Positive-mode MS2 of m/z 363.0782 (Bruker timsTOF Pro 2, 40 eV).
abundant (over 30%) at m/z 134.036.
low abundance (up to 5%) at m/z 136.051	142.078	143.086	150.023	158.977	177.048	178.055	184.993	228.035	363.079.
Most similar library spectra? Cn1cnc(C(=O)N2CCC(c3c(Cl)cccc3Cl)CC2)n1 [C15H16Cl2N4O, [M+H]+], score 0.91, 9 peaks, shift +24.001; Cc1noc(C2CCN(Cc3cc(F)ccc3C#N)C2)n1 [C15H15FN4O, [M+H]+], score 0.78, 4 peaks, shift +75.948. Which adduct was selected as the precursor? [M+H]+. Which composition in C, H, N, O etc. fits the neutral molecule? C17H16Cl2N4O. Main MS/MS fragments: 178.055 C11H11Cl+, 158.977 C7H5Cl2+, 143.086 C11H11+, 134.036 C6H4N3O+. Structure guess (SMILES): Cn1ncc(C(=O)N2CCC(c3c(Cl)cccc3Cl)CC2)c1C#N.
